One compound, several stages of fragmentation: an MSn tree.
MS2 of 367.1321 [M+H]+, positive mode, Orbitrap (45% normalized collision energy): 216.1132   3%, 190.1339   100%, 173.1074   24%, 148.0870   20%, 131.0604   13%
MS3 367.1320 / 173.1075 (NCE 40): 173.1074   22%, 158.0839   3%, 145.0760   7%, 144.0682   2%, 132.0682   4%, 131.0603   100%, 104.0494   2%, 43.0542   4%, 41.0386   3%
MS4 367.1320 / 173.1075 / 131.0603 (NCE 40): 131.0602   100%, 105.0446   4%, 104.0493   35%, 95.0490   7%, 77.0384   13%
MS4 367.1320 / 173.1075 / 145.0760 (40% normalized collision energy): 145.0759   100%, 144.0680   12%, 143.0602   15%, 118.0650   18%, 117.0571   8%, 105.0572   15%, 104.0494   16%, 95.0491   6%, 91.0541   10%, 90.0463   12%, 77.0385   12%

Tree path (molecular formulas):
C20H20ClN4O+, minus C9H7ClN2O gives C11H13N2+, minus C3H6 gives C8H7N2+
C20H20ClN4O+, minus C9H7ClN2O gives C11H13N2+, minus C2H4 gives C9H9N2+
FORMULA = C20H19ClN4O
NAME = 5-CHLORO-N-[(1-PROPYL-1H-1,3-BENZODIAZOL-5-YL)METHYL]-1H-INDOLE-2-CARBOXAMIDE
SMILES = CCCn1cnc2cc(CNC(=O)c3cc4cc(Cl)ccc4[nH]3)ccc21
